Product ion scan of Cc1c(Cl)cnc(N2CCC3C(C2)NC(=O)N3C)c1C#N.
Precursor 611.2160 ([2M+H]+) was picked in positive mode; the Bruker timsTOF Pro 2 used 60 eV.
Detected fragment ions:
<masses>180.0314 208.0633 232.0635 306.1123</masses>
<heights>7 10 82 100</heights>
<annotation>"C8H7ClN3+" "C10H11ClN3+" "C12H11ClN3+" "C14H17ClN5O+"</annotation>
CCS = 218.1
